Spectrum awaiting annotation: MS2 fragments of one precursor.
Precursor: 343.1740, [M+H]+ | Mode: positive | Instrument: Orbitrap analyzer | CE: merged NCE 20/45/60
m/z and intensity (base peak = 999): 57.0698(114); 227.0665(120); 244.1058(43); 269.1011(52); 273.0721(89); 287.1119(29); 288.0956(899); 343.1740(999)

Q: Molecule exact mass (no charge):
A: 342.1667
Q: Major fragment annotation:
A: 269.1011 C12H12F3N4+; 244.1058 C11H13F3N3+; 57.0698 C4H9+
Q: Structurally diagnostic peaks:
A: 57.0698 = butyl cation
Q: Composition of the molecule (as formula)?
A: C16H21F3N4O
Q: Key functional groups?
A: amide; pyrazole; pyrimidine; trifluoromethyl
Q: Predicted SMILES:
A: FC(F)(F)c1cc(C(C)(C)C)nc2cc(C(=O)NCC(C)C)nn12
